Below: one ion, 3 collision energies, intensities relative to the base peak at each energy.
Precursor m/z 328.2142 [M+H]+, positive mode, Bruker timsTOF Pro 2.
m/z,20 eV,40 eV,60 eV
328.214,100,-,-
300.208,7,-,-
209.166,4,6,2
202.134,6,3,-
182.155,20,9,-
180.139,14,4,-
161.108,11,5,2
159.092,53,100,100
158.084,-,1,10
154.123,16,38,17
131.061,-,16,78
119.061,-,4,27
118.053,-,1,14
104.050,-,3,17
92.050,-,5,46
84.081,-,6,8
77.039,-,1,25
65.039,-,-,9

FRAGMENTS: 182.155 C11H20NO+; 180.139 C11H18NO+; 154.123 C9H16NO+; 92.050 C6H6N+; 77.039 C6H5+
FORMULA: C18H25N5O
SMILES: C12CCCCC1OCCN2CCCc1nnnn1-c1ccccc1
NAME: 4-[3-(1-phenyl-1H-1,2,3,4-tetrazol-5-yl)propyl]-octahydro-2H-1,4-benzoxazine
